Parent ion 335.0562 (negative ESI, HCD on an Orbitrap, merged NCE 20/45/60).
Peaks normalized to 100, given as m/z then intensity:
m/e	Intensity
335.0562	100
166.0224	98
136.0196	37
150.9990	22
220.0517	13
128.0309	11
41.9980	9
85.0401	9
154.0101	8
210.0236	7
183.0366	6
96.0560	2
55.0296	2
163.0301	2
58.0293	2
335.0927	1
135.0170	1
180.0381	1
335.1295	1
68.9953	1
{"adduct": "[M-H]-", "neutral_mass": "336.0646", "precursor_ion": "C12H8F5N4O2-", "fragments": "41.9980 CNO-", "diagnostic_ions": "41.9980 = cyanate", "formula": "C12H9F5N4O2", "rdbe": "8", "groups": "amide, benzene ring, trifluoromethyl, aryl fluoride", "smiles": "Cn1c(C(F)(F)F)nn(CC(=O)Nc2cc(F)ccc2F)c1=O"}
